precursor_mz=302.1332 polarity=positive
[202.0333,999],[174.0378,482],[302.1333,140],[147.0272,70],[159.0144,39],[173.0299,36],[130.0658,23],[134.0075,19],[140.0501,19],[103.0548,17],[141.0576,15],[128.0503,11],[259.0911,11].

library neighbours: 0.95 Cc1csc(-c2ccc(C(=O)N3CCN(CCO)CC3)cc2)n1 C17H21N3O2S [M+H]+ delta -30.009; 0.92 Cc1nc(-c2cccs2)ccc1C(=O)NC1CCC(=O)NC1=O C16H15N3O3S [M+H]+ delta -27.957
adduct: [M+H]+
neutral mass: 301.1249
candidate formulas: C16H19N3OS (+3.5 ppm), C8H23N5O3S2 (+5.6 ppm), C10H19ClF3N5 (-7.3 ppm), C9H20FN3O7 (-8.6 ppm), C13H15N7O2 (-9.3 ppm); 31 CHNOPSFCl formulas within 10 ppm
formula: C16H19N3OS
smiles: Cc1csc(-c2ccc(C(=O)N3CCN(C)CC3)cc2)n1
name: 1-methyl-4-[4-(4-methyl-1,3-thiazol-2-yl)benzoyl]piperazine
instrument: Bruker timsTOF Pro 2
collision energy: stepped 20/40/60 eV
ccs: 181.3
